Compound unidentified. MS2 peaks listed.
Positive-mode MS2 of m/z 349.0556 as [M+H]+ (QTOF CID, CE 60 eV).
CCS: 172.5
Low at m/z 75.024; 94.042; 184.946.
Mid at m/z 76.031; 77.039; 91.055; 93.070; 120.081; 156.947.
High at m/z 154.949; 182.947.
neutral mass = 348.0473
precursor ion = C16H18BrN2O2+
formula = C16H17BrN2O2
smiles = Cc1cnc(CNC(=O)c2ccccc2Br)c(C)c1OC
name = 2-bromo-N-[(4-methoxy-3,5-dimethylpyridin-2-yl)methyl]benzamide
